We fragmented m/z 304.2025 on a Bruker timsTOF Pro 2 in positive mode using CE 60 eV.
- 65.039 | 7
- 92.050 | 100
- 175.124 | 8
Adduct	[M+H]+
Candidate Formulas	C17H25N3O2 (+1.8 ppm), C16H30ClNO2 (-4.2 ppm), C12H25F4N3O (+6.1 ppm), C15H24F3N3 (+9.9 ppm); 10 CHNOPSFCl formulas within 10 ppm
Formula	C17H25N3O2
Fragments	175.124 C11H15N2+; 92.050 C6H6N+; 65.039 C5H5+
Smiles	O=C(C1CCCCN1Cc1cccnc1)N1CCCC(O)C1
